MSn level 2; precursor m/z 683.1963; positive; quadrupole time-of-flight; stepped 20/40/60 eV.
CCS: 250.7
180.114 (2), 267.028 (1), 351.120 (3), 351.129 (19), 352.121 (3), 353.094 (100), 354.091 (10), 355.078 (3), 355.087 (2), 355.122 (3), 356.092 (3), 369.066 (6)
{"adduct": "[2M+Na]+", "formula": "C17H18N2O3S", "groups": "amide; sulfonamide; benzene ring", "name": "4-methyl-2-(4-methyl-2,3-dihydro-1H-indole-1-carbonyl)benzene-1-sulfonamide", "smiles": "Cc1ccc(S(N)(=O)=O)c(C(=O)N2CCc3c(C)cccc32)c1"}
